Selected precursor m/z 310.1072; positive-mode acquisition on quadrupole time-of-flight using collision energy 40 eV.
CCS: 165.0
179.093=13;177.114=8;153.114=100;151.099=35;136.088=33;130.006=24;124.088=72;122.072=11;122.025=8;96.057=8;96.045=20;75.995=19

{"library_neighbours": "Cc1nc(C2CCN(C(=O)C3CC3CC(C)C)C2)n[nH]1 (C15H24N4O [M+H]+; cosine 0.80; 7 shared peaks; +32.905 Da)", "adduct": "[M+H]+", "formula": "C13H16ClN5O2", "precursor_ion": "C13H17ClN5O2+", "fragments": "153.114 C7H13N4+, 130.006 C5H5ClNO+, 124.088 C6H10N3+", "groups": "amide, piperidine, aryl chloride", "smiles": "C1C(c2nnc[nH]2)CCCN1C(=O)Cc1c(C)noc1Cl", "name": "2-(5-chloro-3-methyl-1,2-oxazol-4-yl)-1-[3-(4H-1,2,4-triazol-3-yl)piperidin-1-yl]ethan-1-one"}
